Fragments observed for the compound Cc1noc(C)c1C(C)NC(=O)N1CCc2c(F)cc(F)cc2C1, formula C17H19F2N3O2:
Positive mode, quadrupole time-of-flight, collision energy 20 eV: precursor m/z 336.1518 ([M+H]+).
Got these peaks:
**s, above 30% of base peak** 124.076, 196.058 [C10H8F2NO+], 239.100 [C12H13F2N2O+], 336.153 [C17H20F2N3O2+]
**m, 5-30%** 167.083 [C8H11N2O2+], 170.078 [C9H10F2N+], 213.084 [C10H11F2N2O+]
**w, below 5%** 98.061 [C5H8NO+]
Collision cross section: 180.5
